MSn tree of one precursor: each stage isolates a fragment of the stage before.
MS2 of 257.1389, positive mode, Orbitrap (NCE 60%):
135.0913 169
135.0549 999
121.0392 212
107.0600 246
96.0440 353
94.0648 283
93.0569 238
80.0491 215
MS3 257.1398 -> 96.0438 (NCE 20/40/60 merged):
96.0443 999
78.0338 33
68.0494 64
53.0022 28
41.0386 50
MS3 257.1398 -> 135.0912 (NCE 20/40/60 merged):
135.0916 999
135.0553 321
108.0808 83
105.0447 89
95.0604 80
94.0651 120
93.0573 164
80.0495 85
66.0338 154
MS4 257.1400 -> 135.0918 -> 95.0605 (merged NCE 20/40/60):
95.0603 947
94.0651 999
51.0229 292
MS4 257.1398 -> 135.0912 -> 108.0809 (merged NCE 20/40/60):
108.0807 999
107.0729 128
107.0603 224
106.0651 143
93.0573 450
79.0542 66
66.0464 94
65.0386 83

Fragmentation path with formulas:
C14H17N4O+ -(C6H6N2O)-> C8H11N2+ -(C3H4)-> C5H7N2+
C14H17N4O+ -(C6H6N2O)-> C8H11N2+ -(CHN)-> C7H10N+
adduct	[M+H]+
formula	C14H16N4O
smiles	Cn1ncc(C2CCC2)c1C(=O)Nc1ccncc1
name	4-cyclobutyl-1-methyl-N-(pyridin-4-yl)-1H-pyrazole-5-carboxamide
